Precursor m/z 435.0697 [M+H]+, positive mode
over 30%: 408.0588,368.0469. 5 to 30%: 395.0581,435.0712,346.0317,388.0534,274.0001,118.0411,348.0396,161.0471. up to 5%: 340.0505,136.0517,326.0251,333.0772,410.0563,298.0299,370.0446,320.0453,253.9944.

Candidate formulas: C17H10ClF3N8O (+1.4 ppm), C18H16FN4O4PS (+2.4 ppm), C20H6F4N8 (-6.3 ppm), C15H19ClN4O7S (-8.9 ppm); 341 CHNOPSFCl formulas within 10 ppm. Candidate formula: C17H10ClF3N8O. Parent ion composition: C17H11ClF3N8O+. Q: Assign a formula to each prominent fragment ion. 395.0581 C17H9ClFN8O+; 348.0396 C16H7ClN7O+; 346.0317 C15H7ClF2N5O+; 274.0001 C10H4ClF3N3O+. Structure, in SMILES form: O=C(Nc1ccc(-n2cncn2)nc1)c1cnn(-c2ncccc2Cl)c1C(F)(F)F. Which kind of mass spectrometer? Bruker timsTOF Pro 2. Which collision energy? 40 eV. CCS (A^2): 204.5.
